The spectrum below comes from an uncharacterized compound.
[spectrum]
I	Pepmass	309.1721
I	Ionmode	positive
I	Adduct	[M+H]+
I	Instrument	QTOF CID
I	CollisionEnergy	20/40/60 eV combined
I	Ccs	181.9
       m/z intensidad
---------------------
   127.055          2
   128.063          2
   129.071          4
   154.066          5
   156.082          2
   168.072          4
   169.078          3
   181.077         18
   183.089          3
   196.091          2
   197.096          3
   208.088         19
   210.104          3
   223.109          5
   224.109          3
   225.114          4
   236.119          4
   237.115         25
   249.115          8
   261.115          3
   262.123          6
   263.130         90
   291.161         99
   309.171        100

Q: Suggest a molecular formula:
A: C18H20N4O
Q: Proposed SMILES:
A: Cc1ccc(-c2cnc(N3CCCC(O)C3)nc2)cc1CC#N
